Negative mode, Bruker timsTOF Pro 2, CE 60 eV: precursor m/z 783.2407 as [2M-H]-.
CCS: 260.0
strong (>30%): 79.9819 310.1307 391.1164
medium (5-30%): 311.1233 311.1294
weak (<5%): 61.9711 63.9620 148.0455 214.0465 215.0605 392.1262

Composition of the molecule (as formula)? C14H19F3N6O2S. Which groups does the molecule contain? sulfonamide, piperidine, trifluoromethyl. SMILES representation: Cc1c(N2CCC(CS(N)(=O)=O)CC2)nn2c(C(F)(F)F)nnc2c1C.
